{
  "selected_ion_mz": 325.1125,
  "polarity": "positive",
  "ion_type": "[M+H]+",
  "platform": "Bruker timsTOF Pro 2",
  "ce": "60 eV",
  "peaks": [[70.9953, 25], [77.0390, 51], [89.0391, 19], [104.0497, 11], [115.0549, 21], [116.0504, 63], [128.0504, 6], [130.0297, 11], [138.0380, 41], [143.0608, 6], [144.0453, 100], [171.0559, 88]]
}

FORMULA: C17H16N4OS
SMILES: N(Cc1csc(C2CC2)n1)C(=O)c1c[nH]nc1-c1ccccc1
